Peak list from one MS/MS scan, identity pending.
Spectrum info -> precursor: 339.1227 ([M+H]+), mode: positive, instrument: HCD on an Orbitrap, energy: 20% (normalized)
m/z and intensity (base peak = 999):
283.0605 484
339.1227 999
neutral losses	C4H8 (butene) to 283.0605
formula	C20H18O5
smiles	CC(C)=CCc1c(O)cc(O)c2c(=O)c(-c3ccc(O)cc3)coc12
name	Lupiwighteone
